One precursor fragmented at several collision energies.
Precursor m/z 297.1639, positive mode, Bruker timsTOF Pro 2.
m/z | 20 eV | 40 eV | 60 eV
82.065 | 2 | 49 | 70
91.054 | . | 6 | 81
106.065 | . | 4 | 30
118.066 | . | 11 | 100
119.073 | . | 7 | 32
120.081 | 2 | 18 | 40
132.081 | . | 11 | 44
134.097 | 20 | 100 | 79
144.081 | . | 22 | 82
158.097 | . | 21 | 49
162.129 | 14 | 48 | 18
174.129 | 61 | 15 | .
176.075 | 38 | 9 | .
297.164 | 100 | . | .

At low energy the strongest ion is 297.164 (C15H25N2O2S+), but at high energy 118.066 (C8H8N+) outgrows it.
{"adduct": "[M+H]+", "fragments": "176.075 C7H14NO2S+; 174.129 C12H16N+; 162.129 C11H16N+; 158.097 C11H12N+; 144.081 C10H10N+; 134.097 C9H12N+; 132.081 C9H10N+; 120.081 C8H10N+", "formula": "C15H24N2O2S", "smiles": "c12ccccc1CN(CCS(C)(=O)=O)C(CC)CN2C"}
